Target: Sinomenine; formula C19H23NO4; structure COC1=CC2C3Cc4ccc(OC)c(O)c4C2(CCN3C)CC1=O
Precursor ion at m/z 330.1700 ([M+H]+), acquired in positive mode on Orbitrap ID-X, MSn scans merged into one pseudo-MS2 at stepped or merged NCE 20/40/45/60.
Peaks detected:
44.0495:48 58.0651:45 150.0463:16 151.0541:25 152.0619:100 153.0698:63 168.0570:20 169.0647:32 179.0491:37 181.0648:100 195.0803:25 207.0440:91 209.0597:37 223.0753:66 239.0703:43 330.1698:66
